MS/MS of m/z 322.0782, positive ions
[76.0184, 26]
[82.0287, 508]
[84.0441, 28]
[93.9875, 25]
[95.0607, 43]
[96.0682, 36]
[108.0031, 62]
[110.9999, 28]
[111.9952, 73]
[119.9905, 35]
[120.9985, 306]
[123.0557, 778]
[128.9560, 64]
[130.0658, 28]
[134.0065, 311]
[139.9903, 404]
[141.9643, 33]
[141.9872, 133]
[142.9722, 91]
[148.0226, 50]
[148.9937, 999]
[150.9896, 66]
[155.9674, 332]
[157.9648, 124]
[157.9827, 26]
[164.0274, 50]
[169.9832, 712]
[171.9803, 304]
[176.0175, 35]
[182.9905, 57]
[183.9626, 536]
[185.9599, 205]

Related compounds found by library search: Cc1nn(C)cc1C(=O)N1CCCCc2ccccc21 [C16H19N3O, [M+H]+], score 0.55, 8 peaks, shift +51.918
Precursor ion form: [M+H]+
What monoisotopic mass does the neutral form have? 321.0703
Candidate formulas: C15H16ClN3OS (+2.1 ppm), C8H15F3N3O5P (+2.4 ppm), C7H15Cl2F2N7O (+8.1 ppm); 74 CHNOPSFCl formulas within 10 ppm
What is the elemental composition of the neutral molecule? C15H16ClN3OS
Sum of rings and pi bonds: 9
Can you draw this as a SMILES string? Cc1c(C(=O)N2CCCSc3ccc(Cl)cc32)cnn1C
Which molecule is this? 7-chloro-5-(1,5-dimethyl-1H-pyrazole-4-carbonyl)-2,3,4,5-tetrahydro-1,5-benzothiazepine
Instrument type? Bruker timsTOF Pro 2
Which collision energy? 60 eV
CCS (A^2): 171.9
